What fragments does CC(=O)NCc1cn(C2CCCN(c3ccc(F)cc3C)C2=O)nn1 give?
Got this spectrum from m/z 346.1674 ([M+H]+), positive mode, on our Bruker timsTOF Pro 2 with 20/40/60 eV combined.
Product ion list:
96.045 (680), 138.072 (737, C8H9FN+), 178.103 (999, C11H13FN+), 206.098 (411, C12H13FNO+), 223.125 (298), 259.125 (655), 276.151 (625), 346.168 (378, C17H21FN5O2+)
CCS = 184.6
